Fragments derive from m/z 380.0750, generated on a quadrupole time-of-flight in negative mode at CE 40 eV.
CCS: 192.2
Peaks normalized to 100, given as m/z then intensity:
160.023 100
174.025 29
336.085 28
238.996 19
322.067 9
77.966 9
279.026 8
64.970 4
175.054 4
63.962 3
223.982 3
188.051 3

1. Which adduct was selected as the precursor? [M-H]-
2. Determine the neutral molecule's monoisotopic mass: 381.0817
3. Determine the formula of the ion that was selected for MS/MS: C16H18N3O4S2-
4. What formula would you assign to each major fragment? 336.085 C15H18N3O2S2-; 322.067 C14H16N3O2S2-; 279.026 C12H11N2O2S2-; 238.996 C9H7N2O2S2-; 175.054 C6H11N2O2S-; 160.023 C9H6NS-; 77.966 NO2S-; 64.970 HO2S-
5. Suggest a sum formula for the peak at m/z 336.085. C15H18N3O2S2-
6. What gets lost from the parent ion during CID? CO2 (carbon dioxide) to 336.085
7. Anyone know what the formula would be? C16H19N3O4S2
8. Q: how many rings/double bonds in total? 9
9. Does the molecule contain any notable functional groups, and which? carboxylic acid; tertiary amine; sulfonamide; benzene ring; piperidine; thiazole
10. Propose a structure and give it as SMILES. O=C(O)CN1CCC(NS(=O)(=O)c2csc(-c3ccccc3)n2)CC1
